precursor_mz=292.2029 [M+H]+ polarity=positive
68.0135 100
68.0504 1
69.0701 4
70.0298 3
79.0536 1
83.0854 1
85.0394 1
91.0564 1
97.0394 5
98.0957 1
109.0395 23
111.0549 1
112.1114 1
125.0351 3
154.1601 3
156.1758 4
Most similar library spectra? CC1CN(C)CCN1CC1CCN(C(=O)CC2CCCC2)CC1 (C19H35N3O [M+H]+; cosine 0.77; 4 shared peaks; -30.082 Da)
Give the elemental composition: C16H25N3O2
Functional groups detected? amide, piperidine, pyrimidine
Identify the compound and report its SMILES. C1CC(CCC(C)C)CCN1C(=O)c1cc(=O)[nH]c(C)n1
Instrument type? Bruker timsTOF Pro 2
CE: 60 eV
Collision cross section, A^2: 181.0
